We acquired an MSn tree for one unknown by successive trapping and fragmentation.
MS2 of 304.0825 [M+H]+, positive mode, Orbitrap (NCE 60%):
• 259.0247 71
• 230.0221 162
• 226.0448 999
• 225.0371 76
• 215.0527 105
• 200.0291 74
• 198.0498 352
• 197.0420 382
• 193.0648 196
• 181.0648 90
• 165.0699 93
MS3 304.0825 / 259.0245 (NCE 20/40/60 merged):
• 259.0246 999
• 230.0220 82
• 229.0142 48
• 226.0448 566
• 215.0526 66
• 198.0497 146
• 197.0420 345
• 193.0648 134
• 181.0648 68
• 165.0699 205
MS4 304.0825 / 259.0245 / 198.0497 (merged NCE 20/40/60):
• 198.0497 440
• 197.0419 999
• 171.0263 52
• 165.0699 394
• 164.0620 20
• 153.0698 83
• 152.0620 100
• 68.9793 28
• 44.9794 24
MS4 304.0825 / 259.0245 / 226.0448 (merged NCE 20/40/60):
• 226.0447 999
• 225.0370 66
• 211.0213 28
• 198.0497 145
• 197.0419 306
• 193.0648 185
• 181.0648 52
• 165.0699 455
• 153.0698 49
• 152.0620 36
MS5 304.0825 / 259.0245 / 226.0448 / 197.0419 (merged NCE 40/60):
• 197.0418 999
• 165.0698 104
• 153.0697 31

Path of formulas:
C16H18NOS2+, minus C2H7N gives C14H11OS2+, minus CHOS gives C13H10S+
C16H18NOS2+, minus C2H7N gives C14H11OS2+, minus HS gives C14H10OS+, minus CHO gives C13H9S+
Q: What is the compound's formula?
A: C16H17NOS2
Q: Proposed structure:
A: s1c(C)c2c(c1CN(C)C)SCc1ccccc1C2=O
